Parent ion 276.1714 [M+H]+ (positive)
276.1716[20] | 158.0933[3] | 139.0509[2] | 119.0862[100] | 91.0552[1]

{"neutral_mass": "275.1634", "formula": "C15H21N3O2", "precursor_ion": "C15H22N3O2+", "fragments": "119.0862 C9H11+", "smiles": "Cc1ccc(CN2CC(C(N)=O)C(C(N)=O)C2)c(C)c1", "instrument": "Bruker timsTOF Pro 2", "collision_energy": "20 eV", "ccs": "166.0"}
